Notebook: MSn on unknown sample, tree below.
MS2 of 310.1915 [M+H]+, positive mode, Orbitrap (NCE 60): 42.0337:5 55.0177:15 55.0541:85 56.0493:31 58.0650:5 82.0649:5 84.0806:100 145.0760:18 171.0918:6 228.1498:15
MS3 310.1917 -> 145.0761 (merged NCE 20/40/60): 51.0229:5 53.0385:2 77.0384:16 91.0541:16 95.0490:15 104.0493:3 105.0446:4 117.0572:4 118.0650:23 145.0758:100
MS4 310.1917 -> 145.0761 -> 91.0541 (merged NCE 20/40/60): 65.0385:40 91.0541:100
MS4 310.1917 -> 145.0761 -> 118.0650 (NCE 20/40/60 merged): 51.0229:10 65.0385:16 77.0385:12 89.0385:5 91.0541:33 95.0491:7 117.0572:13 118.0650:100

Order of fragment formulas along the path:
C19H24N3O+ -(C10H15NO)-> C9H9N2+ -(C2H2N2)-> C7H7+
C19H24N3O+ -(C10H15NO)-> C9H9N2+ -(CHN)-> C8H8N+
Proposed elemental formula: C19H23N3O. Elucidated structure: O=C(C1CCC1)N1CCC(c2cnn(-c3ccccc3)c2)CC1. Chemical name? 1-CYCLOBUTANECARBONYL-4-(1-PHENYL-1H-PYRAZOL-4-YL)PIPERIDINE.
